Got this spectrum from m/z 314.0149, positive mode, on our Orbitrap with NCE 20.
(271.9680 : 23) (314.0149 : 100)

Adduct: [M+H]+
Formula: C11H12IN3
Precursor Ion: C11H13IN3+
Fragments: 271.9680 C8H7IN3+
Neutral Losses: C3H6 (propene) to 271.9680
Smiles: CC(C)Nc1ncnc2ccc(I)cc12
